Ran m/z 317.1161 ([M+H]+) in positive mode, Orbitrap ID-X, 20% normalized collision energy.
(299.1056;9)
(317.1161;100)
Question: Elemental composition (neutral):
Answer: C16H17ClN4O
Question: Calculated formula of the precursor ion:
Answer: C16H18ClN4O+
Question: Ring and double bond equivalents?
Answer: 10
Question: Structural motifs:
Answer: amide; benzene ring; pyrrolidine; pyrimidine; aryl chloride
Question: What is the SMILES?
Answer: O=C(NCc1nccc(N2CCCC2)n1)c1cccc(Cl)c1
